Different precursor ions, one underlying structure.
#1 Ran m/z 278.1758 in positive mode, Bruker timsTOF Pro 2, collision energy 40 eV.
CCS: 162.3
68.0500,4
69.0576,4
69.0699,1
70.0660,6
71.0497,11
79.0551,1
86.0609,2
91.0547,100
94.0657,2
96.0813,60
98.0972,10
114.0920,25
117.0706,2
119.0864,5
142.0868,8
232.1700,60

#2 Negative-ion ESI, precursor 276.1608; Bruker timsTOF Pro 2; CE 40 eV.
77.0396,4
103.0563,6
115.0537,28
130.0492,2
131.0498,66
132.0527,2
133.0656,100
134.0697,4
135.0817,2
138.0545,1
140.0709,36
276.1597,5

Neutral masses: 277.1685 from 278.1758 as [M+H]+; 277.1681 from 276.1608 as [M-H]-.
{"formula": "C16H23NO3", "fragments": "from the [M+H]+ precursor, 232.1700 C15H22NO+; 114.0920 C6H12NO+; 96.0813 C6H10N+; 91.0547 C7H7+; 71.0497 C4H7O+", "name": "2-[3-(3-phenylpropoxy)pyrrolidin-1-yl]propanoic acid", "smiles": "CC(C(=O)O)N1CCC(OCCCc2ccccc2)C1"}
